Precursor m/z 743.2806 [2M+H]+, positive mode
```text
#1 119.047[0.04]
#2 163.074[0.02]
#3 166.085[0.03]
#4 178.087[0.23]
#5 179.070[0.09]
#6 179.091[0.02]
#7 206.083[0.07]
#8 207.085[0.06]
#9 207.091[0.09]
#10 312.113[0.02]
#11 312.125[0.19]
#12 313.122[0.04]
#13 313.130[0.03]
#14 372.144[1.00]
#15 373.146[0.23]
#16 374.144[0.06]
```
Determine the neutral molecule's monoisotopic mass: 371.1369. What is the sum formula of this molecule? C20H21NO6. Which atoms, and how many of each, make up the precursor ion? C40H43N2O12+. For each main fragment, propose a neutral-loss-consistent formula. 372.144 C20H22NO6+, 312.125 C18H18NO4+, 206.083 C11H12NO3+, 179.070 C10H11O3+, 178.087 C10H12NO2+. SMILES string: COC(=O)Cc1ccc(OCC(=O)Nc2ccc3c(c2)OCCCO3)cc1. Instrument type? Bruker timsTOF Pro 2. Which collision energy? stepped 20/40/60 eV. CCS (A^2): 270.9.
